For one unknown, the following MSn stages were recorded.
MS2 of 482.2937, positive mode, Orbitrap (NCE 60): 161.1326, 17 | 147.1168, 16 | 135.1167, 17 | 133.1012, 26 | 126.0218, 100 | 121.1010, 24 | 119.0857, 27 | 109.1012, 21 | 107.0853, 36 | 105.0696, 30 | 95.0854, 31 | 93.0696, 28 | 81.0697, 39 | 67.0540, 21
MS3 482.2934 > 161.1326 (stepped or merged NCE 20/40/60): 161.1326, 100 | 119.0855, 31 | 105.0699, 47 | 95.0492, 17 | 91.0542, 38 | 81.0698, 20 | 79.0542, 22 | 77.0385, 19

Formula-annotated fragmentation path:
C26H44NO5S+ -(C14H27NO5S)-> C12H17+
ADDUCT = [M+H-H2O]+
FORMULA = C26H45NO6S
SMILES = N(CCS(=O)(=O)O)C(=O)CCC(C)C1CCC2C3CCC4CC(O)CCC4(C)C3CC(O)C12C
NAME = Taurodeoxycholic acid
